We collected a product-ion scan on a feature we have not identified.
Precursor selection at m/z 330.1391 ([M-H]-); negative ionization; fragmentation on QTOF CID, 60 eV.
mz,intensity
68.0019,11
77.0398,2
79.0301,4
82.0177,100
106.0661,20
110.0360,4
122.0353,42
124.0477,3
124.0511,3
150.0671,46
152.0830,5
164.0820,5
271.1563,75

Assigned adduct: [M-H]-. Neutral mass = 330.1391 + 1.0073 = 331.1464 Da.
Of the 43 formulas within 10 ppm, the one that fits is C16H21N5OS (-0.9 ppm, RDBE 9).
Explained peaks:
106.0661 C7H8N-, loss of C9H12N4OS
79.0301 C4H3N2-, loss of C12H17N3OS
68.0019 C2N2O-, loss of C14H20N3S
Fragment-to-structure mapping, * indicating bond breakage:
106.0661 *N(C)c1ccccc1
Confirmed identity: 2-(2-{[methyl(phenyl)amino]methyl}pyrrolidin-1-yl)-N-(1,3,4-thiadiazol-2-yl)acetamide, C16H21N5OS, CN(CC1CCCN1CC(=O)Nc1nncs1)c1ccccc1
